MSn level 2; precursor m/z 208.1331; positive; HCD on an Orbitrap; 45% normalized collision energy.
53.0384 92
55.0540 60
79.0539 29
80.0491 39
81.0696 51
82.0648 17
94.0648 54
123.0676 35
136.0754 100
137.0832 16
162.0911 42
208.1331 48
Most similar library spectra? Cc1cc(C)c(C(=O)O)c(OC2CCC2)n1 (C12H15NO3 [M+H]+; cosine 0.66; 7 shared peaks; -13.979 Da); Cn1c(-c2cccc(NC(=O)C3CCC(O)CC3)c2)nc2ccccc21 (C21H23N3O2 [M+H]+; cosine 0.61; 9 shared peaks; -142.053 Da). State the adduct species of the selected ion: [M+H]+. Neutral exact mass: 207.1259. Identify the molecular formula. C12H17NO2. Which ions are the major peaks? 136.0754 C8H10NO+, 55.0540 C4H7+, 53.0384 C4H5+. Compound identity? Ciclopirox. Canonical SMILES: Cc1cc(C2CCCCC2)n(O)c(=O)c1.
